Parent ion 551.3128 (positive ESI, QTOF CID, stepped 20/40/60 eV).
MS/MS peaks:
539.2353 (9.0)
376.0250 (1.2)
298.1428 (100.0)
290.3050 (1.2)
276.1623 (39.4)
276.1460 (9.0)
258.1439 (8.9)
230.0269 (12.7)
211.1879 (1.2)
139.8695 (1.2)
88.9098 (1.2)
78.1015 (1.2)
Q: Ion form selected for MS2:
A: [2M+H]+
Q: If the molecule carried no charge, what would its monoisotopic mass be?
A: 275.1521
Q: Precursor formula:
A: C32H43N2O6+
Q: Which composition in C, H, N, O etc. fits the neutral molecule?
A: C16H21NO3
Q: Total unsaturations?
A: 7
Q: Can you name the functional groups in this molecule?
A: carboxylic acid; amide; benzene ring
Q: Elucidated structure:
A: C(=O)(O)C(C)C(C)NC(=O)C1CCc2ccccc2C1
